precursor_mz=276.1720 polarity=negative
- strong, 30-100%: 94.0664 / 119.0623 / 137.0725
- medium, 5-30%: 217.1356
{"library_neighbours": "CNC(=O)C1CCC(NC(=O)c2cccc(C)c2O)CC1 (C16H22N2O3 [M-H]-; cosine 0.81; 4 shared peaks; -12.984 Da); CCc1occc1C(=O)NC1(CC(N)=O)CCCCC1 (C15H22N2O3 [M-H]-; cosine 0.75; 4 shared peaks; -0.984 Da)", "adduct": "[M-H]-", "formula": "C15H23N3O2", "precursor_ion": "C15H22N3O2-", "fragments": "217.1356 C13H17N2O-, 137.0725 C7H9N2O-, 119.0623 C7H7N2-, 94.0664 C6H8N-", "smiles": "Cc1cc(C)c(C(=O)NC2(CC(N)=O)CCCCC2)[nH]1", "instrument": "Bruker timsTOF Pro 2", "collision_energy": "40 eV", "ccs": "169.3"}
